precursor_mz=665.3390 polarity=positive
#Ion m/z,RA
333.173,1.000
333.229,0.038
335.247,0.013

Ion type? [2M+H]+. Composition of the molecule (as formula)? C17H21FN4O2. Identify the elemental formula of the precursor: C34H43F2N8O4+. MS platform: Bruker timsTOF Pro 2. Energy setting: 20 eV. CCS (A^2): 243.2.
